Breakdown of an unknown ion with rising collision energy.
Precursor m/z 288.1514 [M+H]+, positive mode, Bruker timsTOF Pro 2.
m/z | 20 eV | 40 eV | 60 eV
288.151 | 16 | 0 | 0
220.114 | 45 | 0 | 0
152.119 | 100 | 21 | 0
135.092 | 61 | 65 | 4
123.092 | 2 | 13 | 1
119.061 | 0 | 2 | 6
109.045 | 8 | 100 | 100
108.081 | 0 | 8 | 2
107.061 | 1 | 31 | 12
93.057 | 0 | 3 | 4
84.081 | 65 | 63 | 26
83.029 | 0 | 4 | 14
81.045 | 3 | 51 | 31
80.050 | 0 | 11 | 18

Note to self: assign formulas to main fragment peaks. 220.114 C13H15FNO+; 135.092 C8H11N2+; 123.092 C7H11N2+; 109.045 C7H6F+; 107.061 C6H7N2+; 84.081 C5H10N+; 80.050 C5H6N+
Formula: C16H18FN3O
Elucidated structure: O=C(Cc1ccc(F)cc1)N1CCCCC1c1cn[nH]c1
Proposed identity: 2-(4-fluorophenyl)-1-[2-(1H-pyrazol-4-yl)piperidin-1-yl]ethan-1-one
